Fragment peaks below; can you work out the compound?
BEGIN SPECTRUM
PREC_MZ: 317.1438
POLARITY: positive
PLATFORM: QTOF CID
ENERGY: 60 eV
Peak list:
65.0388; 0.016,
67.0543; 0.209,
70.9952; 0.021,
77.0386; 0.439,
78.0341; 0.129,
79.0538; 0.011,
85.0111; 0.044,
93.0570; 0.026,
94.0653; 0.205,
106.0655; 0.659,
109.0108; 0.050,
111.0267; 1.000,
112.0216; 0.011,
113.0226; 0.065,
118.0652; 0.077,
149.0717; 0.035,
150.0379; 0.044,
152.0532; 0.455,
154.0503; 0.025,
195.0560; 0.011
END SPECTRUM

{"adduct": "[M+H]+", "fragments": "152.0532 C8H10NS+, 111.0267 C6H7S+, 106.0655 C7H8N+, 94.0653 C6H8N+, 77.0386 C6H5+", "formula": "C16H20N4OS", "smiles": "Cc1nc2c(s1)C(NC(=O)NCCc1ccccn1)CCC2"}
